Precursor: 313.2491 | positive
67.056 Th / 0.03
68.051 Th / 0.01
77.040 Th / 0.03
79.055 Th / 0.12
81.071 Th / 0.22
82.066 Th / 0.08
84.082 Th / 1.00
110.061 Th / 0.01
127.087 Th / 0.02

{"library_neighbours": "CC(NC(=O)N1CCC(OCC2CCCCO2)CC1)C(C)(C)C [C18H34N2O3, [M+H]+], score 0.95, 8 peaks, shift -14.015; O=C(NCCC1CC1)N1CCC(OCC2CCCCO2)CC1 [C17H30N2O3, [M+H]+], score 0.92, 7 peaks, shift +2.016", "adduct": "[M+H]+", "formula": "C17H32N2O3", "precursor_ion": "C17H33N2O3+", "smiles": "CCC(CC)NC(=O)N1CCC(OCC2CCCCO2)CC1", "instrument": "Bruker timsTOF Pro 2", "collision_energy": "60 eV", "ccs": "173.9"}
